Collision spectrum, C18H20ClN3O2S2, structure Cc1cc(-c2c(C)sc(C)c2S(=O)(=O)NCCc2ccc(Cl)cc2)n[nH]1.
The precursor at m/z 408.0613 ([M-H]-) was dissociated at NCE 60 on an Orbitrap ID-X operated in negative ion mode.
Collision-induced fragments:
270.036	26
205.043	12
191.064	23
189.048	33
152.026	35
125.016	19
79.980	85
78.973	100
77.965	9
64.970	24
63.962	11
61.970	26
